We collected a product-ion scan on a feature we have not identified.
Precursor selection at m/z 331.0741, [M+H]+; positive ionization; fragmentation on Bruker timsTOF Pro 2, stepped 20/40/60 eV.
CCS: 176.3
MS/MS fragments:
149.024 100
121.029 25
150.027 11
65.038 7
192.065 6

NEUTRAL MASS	330.0674
FRAGMENTS	192.065 C10H10NO3+; 149.024 C8H5O3+; 121.029 C7H5O2+
FORMULA	C16H14N2O4S
SMILES	O=C(O)c1ccc(C(=O)N2CCNC(=O)C2c2cccs2)cc1
